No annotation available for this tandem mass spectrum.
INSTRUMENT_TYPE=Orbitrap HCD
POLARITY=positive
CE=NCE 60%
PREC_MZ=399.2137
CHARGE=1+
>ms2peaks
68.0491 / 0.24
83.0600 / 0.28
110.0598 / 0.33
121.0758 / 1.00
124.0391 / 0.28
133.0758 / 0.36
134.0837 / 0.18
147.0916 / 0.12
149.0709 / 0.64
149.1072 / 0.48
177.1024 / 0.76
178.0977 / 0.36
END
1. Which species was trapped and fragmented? [M+H]+
2. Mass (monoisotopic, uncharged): 398.2066
3. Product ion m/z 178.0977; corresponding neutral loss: C11H15N3O2
4. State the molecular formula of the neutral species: C20H26N6O3
5. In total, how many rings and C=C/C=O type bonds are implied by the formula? 11
6. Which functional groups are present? amide; lactam; aniline nitrogen; pyridine; morpholine; imidazole
7. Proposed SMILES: CN1C(=O)CC(C(=O)NCc2cccnc2N2CCOCC2)C1c1nccn1C
